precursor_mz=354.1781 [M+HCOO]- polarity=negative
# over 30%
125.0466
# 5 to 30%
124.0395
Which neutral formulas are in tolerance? C14H23N5O3 (-0.6 ppm), C9H24ClN9O (+2.1 ppm), C12H22F3N5O (+7.3 ppm); 14 CHNOPSFCl formulas within 10 ppm. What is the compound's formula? C14H23N5O3. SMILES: CC(C)OCC(=O)N1CCC(n2cnc(C(N)=O)c2N)CC1. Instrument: Bruker timsTOF Pro 2. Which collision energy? 60 eV. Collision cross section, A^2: 188.3.
